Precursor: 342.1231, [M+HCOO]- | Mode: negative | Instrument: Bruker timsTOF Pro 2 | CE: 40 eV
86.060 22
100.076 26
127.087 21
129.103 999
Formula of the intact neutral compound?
C14H20ClN3O2
How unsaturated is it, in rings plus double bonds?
6
Give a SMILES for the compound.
CC(C)C(=O)NCCNC(=O)NCc1ccc(Cl)cc1
